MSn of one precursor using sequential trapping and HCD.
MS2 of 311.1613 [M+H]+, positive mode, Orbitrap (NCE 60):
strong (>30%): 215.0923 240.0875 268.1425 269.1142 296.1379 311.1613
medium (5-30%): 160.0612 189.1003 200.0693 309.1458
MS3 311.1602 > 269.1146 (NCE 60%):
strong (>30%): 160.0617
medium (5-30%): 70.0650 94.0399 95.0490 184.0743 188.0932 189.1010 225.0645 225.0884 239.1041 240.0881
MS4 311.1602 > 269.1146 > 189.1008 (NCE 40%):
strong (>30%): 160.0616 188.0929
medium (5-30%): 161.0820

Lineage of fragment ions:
C16H19N6O+ -(C3H6)-> C13H13N6O+ -(C4H2NO)-> C9H11N5+
Determine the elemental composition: C16H18N6O
Compound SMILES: COc1ccc(Nc2nc(N3CCCC3)nc3[nH]ncc23)cc1
Which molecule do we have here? N-(4-methoxyphenyl)-6-(pyrrolidin-1-yl)-1H-pyrazolo[3,4-d]pyrimidin-4-amine
